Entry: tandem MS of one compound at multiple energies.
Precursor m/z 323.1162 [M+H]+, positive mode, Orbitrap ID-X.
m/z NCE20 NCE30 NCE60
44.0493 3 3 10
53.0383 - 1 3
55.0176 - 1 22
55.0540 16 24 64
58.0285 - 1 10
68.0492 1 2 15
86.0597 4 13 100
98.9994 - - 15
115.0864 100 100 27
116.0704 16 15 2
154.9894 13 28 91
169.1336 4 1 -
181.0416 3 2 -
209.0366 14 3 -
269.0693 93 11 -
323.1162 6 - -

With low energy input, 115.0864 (C5H11N2O+) is the prominent product ion; with high energy input, 86.0597 (C4H8NO+) is.
FRAGMENTS	269.0693 C12H14ClN2O3+, 209.0366 C11H10ClO2+, 154.9894 C7H4ClO2+, 115.0864 C5H11N2O+, 98.9994 C5H4Cl+, 86.0597 C4H8NO+, 68.0492 C4H6N+, 55.0540 C4H7+
FORMULA	C16H19ClN2O3
SMILES	C1CC1COc1cccc(Cl)c1C(=O)N1CC(C(=O)NC)C1
